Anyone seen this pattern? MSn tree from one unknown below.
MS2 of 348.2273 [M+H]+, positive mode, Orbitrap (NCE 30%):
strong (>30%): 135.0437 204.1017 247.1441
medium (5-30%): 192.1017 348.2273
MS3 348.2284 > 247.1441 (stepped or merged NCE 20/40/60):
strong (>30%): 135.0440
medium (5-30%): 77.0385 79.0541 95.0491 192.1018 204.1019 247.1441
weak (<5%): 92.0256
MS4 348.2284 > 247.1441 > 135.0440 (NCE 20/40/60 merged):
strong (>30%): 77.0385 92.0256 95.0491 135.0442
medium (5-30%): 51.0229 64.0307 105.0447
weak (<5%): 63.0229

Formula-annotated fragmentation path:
C19H30N3O3+ -(C5H11NO)-> C14H19N2O2+ -(C6H12N2)-> C8H7O2+
- What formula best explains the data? C19H29N3O3
- SMILES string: CCN(CC)C(=O)CN1CCCN(C(=O)c2ccccc2OC)CC1
